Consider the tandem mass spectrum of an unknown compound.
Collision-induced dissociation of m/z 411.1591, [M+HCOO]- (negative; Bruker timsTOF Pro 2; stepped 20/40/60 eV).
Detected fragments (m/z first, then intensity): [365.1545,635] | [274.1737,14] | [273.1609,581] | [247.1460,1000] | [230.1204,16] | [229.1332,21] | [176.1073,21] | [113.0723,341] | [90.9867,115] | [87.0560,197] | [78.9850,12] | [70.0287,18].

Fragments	365.1545 C18H25N2O4S-, 273.1609 C16H21N2O2-, 247.1460 C14H19N2O2-, 113.0723 C5H9N2O-, 90.9867 C2H3O2S-, 87.0560 C3H7N2O-
Neutral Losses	CH2O2 (formic acid from the adduct) to 365.1545
Formula	C18H26N2O4S
Smiles	Cc1ccc(CCC(=O)NC(C)C(=O)N2CCS(=O)(=O)CC2)c(C)c1
